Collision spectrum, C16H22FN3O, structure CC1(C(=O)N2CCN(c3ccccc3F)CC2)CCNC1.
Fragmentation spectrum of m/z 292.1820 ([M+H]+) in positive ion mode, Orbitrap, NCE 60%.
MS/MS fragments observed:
above 30% of base peak | 84.080
5-30% | 42.034,55.054,56.049,67.054,82.065,112.075,138.071,181.114
below 5% | 44.049,57.070,69.057
